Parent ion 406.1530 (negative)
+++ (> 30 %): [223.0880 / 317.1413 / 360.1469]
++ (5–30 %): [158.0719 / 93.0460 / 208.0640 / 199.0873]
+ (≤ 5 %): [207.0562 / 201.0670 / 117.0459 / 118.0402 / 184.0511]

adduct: [M+HCOO]-
candidate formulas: C20H19N5O2 (+2.6 ppm), C10H26ClFN7O2P (-2.8 ppm), C12H23F4N5OS (-3.2 ppm), C14H24FN5O3S (-9.9 ppm); 66 CHNOPSFCl formulas within 10 ppm
formula: C20H19N5O2
neutral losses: CH2O2 (formic acid from the adduct) to 360.1469
rdbe: 14
groups: amide; benzene ring; pyridine; pyrazole
smiles: Cc1c(C(=O)N2CCc3ccccc3C2C(N)=O)cnn1-c1ccncc1
instrument: Bruker timsTOF Pro 2
collision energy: 20/40/60 eV combined
ccs: 193.5
